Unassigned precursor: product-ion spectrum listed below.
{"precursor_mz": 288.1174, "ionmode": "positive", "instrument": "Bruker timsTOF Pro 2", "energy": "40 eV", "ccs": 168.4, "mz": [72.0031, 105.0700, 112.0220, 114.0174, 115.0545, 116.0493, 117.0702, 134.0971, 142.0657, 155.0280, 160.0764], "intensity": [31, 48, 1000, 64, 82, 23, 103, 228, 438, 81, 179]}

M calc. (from [M+H]+): 288.1174 - 1.0073 = 287.1101 Da
30 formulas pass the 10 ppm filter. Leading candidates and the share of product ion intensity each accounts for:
C12H18FN3O2S -0.9 ppm, 78%
C13H22NO2PS -2.7 ppm, 74%
C15H17N3OS +3.1 ppm, 97%
C8H14FN9S +8.5 ppm, 86%
C12H21N3OS2 -8.6 ppm, 65%
Record: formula C15H17N3OS; mass accuracy +3.1 ppm; RDBE 9; chosen by fragment support.
The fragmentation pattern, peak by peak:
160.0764 C10H10NO+, loss of C5H8N2S
142.0657 C10H8N+, loss of C5H10N2OS
134.0971 C9H12N+, loss of C6H6N2OS
117.0702 C9H9+, loss of C6H9N3OS
112.0220 C5H6NS+, loss of C10H12N2O
Give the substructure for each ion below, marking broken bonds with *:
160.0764 *C(=O)N1CCc2ccccc2C1
134.0971 *N1CCc2ccccc2C1
117.0702 *CCc1ccccc1C*
112.0220 *Cc1nc(C)cs1
Final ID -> Cc1csc(CNC(=O)N2CCc3ccccc3C2)n1 | C15H17N3OS
